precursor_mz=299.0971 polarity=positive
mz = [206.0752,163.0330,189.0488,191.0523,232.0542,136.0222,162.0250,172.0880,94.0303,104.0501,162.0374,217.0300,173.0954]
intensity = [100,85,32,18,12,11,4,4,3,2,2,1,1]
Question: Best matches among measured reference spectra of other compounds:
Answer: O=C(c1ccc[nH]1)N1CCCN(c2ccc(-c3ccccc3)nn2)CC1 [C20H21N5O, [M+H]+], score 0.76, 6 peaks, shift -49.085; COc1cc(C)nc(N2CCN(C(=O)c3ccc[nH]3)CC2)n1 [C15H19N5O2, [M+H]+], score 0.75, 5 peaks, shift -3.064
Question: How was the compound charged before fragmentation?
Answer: [M+H]+
Question: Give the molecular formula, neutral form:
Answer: C15H14N4OS
Question: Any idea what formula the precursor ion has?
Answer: C15H15N4OS+
Question: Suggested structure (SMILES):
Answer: CC(NC(=O)c1ccc[nH]1)c1nc(-c2cccnc2)cs1
Question: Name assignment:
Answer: N-{1-[4-(pyridin-3-yl)-1,3-thiazol-2-yl]ethyl}-1H-pyrrole-2-carboxamide
Question: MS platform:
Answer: Bruker timsTOF Pro 2
Question: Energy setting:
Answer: 40 eV
Question: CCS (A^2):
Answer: 177.9
